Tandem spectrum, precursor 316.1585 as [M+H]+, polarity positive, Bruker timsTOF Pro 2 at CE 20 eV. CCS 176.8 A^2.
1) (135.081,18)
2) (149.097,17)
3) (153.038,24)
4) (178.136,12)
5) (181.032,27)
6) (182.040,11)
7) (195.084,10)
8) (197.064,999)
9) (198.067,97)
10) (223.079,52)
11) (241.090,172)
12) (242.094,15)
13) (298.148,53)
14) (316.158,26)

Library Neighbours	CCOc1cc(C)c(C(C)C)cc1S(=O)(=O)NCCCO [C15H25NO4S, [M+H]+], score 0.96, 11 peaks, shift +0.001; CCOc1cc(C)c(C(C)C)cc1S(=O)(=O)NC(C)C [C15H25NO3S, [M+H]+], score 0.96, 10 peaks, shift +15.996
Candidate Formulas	C15H25NO4S (+2.5 ppm), C12H24ClF2N3O2 (-4.1 ppm), C8H20ClF2N9 (+4.4 ppm), C13H28ClFNO2P (-5.7 ppm), C19H17N5 (+9.0 ppm); 31 CHNOPSFCl formulas within 10 ppm
Formula	C15H25NO4S
Fragments	298.148 C15H24NO3S+, 241.090 C12H17O3S+, 223.079 C12H15O2S+, 197.064 C10H13O2S+
Groups	alcohol; sulfonamide; benzene ring
Smiles	CCOc1cc(C)c(C(C)C)cc1S(=O)(=O)NCC(C)O
